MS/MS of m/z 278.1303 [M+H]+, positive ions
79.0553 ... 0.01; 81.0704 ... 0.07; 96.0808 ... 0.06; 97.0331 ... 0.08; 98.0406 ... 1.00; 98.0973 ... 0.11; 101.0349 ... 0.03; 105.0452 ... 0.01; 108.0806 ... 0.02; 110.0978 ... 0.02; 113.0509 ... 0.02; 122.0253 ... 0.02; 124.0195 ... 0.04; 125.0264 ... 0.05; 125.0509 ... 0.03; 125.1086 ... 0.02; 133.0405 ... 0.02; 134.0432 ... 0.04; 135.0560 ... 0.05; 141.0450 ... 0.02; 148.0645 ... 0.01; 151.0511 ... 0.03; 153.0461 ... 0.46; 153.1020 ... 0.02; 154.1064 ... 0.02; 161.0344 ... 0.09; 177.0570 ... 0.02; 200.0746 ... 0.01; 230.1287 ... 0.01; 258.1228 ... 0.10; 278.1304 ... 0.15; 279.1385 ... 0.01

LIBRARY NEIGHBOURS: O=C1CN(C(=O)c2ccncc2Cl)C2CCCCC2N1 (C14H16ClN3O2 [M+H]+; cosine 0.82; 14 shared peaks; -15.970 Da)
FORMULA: C14H16FN3O2
SMILES: O=C1CN(C(=O)c2ccncc2F)C2CCCCC2N1
NAME: 4-(3-fluoropyridine-4-carbonyl)-decahydroquinoxalin-2-one
INSTRUMENT: Bruker timsTOF Pro 2
COLLISION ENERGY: 40 eV
CCS: 244.1
